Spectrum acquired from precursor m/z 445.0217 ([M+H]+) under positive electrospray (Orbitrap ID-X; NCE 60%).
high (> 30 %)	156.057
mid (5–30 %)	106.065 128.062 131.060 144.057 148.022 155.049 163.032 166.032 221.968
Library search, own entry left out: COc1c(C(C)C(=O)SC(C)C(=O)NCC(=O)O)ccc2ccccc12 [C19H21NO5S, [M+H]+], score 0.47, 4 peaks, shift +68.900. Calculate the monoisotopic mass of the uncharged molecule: 444.0143. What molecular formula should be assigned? C20H17BrN2O3S. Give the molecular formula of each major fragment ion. 221.968 C10H7BrO+, 163.032 C8H7N2S+, 156.057 C11H8O+, 155.049 C11H7O+, 148.022 C8H6NS+, 144.057 C10H8O+, 128.062 C10H8+, 106.065 C7H8N+. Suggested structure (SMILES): O=C(COc1ccc2ccccc2c1Br)NC(=S)Nc1cccc(CO)c1.
